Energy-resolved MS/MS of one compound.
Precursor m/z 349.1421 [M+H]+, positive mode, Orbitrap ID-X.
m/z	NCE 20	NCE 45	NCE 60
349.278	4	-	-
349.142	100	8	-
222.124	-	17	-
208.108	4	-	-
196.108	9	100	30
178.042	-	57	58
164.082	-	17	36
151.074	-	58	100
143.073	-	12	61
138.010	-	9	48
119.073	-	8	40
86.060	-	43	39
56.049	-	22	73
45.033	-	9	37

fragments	222.124 C11H16N3O2+, 196.108 C9H14N3O2+, 178.042 C10H9ClN+, 164.082 C8H10N3O+, 143.073 C10H9N+, 138.010 C7H5ClN+, 119.073 C8H9N+, 56.049 C3H6N+
formula	C17H21ClN4O2
smiles	COCc1nc(OC)cc(N2CCN(c3cccc(Cl)c3)CC2)n1
